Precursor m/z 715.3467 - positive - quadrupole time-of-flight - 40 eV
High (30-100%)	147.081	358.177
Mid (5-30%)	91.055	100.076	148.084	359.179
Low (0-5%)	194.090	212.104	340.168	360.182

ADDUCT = [2M+H]+
NEUTRAL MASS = 357.1689
FORMULA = C19H23N3O4
FRAGMENTS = 358.177 C19H24N3O4+; 147.081 C10H11O+; 100.076 C5H10NO+
SMILES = c1cccc(OC)c1C1(NC(=O)c2coc(CN3CCC(O)C3)n2)CC1
NAME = 2-{[(3S)-3-hydroxypyrrolidin-1-yl]methyl}-N-[1-(2-methoxyphenyl)cyclopropyl]-1,3-oxazole-4-carboxamide
